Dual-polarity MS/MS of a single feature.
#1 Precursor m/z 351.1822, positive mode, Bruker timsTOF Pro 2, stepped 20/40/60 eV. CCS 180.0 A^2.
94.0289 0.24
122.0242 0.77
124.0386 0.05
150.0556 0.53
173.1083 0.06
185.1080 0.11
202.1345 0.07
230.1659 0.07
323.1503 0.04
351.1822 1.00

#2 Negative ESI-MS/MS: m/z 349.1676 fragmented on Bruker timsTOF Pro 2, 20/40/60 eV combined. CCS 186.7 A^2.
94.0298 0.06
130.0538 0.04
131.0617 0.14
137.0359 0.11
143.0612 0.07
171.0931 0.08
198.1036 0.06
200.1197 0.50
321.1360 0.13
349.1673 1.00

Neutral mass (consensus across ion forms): 350.1749 from 351.1822 as [M+H]+; 350.1749 from 349.1676 as [M-H]-
1. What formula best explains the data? C20H22N4O2
2. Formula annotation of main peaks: from the [M-H]- precursor, 321.1360 C18H17N4O2-; 200.1197 C12H14N3-; 171.0931 C11H11N2-; 137.0359 C6H5N2O2-; 131.0617 C8H7N2-
3. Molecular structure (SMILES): CCOc1ncccc1C(=O)N1CCCC(c2nc3ccccc3[nH]2)C1
